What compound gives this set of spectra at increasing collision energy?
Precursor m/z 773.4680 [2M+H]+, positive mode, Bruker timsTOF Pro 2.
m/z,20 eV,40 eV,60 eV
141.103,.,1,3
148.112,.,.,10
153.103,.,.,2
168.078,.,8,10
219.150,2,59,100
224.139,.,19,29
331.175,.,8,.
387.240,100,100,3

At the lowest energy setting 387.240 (C21H31N4O3+) is the base peak; at the highest, 219.150 (C13H19N2O+) is.
- Which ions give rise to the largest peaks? 387.240 C21H31N4O3+, 224.139 C11H18N3O2+, 219.150 C13H19N2O+, 168.078 C7H10N3O2+, 148.112 C10H14N+
- Give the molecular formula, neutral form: C21H30N4O3
- Translate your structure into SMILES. Cc1cc(C)c(NC(=O)CN(C)CC(=O)Nc2cc(C(C)(C)C)no2)c(C)c1
